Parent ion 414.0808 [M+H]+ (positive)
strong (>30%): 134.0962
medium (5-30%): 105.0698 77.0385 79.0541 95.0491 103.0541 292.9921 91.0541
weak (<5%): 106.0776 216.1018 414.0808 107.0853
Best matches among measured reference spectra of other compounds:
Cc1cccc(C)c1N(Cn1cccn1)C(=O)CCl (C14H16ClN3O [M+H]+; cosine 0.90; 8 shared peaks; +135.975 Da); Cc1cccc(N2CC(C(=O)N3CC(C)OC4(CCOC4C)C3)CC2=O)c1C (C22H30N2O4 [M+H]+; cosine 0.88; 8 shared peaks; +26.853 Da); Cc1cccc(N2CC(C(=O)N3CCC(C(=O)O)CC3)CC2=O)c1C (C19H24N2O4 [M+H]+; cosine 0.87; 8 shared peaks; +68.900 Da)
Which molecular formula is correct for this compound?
C20H20BrN3O2
Which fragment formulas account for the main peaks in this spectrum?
134.0962 C9H12N+; 105.0698 C8H9+; 77.0385 C6H5+
Identify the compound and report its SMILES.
Cc1ccc(N2CC(C(=O)NN=Cc3ccc(Br)cc3)CC2=O)c(C)c1
Putative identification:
N'-[(E)-(4-bromophenyl)methylidene]-1-(2,4-dimethylphenyl)-5-oxopyrrolidine-3-carbohydrazide
Instrument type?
Orbitrap ID-X, MSn scans merged into one pseudo-MS2
Energy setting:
merged NCE 20/30/40/60
